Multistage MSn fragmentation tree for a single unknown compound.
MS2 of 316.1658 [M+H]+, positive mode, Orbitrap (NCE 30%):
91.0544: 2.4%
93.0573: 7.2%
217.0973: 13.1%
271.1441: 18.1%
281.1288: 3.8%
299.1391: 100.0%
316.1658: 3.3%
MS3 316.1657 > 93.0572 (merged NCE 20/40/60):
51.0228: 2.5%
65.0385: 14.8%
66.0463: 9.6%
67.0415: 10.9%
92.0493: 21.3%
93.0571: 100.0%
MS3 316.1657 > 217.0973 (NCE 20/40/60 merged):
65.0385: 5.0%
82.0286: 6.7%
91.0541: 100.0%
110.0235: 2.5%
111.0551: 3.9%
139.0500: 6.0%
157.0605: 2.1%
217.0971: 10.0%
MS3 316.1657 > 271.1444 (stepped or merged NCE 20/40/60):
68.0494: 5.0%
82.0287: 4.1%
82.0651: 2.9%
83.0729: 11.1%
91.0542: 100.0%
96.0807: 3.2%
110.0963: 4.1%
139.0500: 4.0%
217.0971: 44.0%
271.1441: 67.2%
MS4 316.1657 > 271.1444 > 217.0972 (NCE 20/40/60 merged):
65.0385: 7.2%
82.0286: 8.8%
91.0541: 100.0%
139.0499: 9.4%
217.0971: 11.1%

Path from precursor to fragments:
C17H22N3O3+ -(C11H15N2O3)-> C6H7N+
C17H22N3O3+ -(C5H9NO)-> C12H13N2O2+
C17H22N3O3+ -(CH3NO)-> C16H19N2O2+ -(C4H6)-> C12H13N2O2+
Which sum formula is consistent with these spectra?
C17H21N3O3
Chemical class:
Organic acids and derivatives > Carboxylic acids and derivatives > Amino acids, peptides, and analogues
Tentative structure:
NC(=O)C1CCN(C2CC(=O)N(Cc3ccccc3)C2=O)CC1
